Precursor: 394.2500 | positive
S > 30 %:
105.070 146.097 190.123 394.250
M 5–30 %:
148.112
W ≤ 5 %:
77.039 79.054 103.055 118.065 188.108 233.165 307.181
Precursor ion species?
[M+H]+
Candidate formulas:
C24H31N3O2 (+2.8 ppm), C16H36ClN7S (-3.6 ppm), C19H32ClN7 (+5.0 ppm), C18H33F6NO (-9.9 ppm); 37 CHNOPSFCl formulas within 10 ppm
Suggest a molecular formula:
C24H31N3O2
Assign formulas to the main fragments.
190.123 C12H16NO+; 146.097 C10H12N+; 105.070 C8H9+
Ring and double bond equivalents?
11
Enter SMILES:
CC(NCc1ccccc1CN1CCOCC1)C(=O)N1CCCc2ccccc21
Instrument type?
Bruker timsTOF Pro 2
Collision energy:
20/40/60 eV combined
Collision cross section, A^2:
194.3
